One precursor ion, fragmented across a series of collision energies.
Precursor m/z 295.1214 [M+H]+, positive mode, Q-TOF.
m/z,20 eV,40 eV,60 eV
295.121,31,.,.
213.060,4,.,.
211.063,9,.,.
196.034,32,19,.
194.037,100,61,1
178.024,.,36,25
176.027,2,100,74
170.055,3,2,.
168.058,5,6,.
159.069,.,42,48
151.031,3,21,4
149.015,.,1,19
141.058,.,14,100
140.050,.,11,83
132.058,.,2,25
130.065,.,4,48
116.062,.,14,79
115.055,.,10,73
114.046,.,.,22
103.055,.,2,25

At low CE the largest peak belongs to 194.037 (C10H9ClNO+); by high CE, 141.058 (C10H7N+) is largest.
Q: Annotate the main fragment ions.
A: 194.037 C10H9ClNO+; 176.027 C10H7ClN+; 151.031 C9H8Cl+; 149.015 C9H6Cl+; 141.058 C10H7N+; 140.050 C10H6N+; 130.065 C9H8N+; 116.062 C9H8+
Q: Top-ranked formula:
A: C15H19ClN2O2
Q: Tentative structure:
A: c1cc(Cl)cc2c1CCN(C(=O)NC1CCOCC1)C2
Q: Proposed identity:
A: 7-chloro-N-(oxan-4-yl)-1,2,3,4-tetrahydroisoquinoline-2-carboxamide
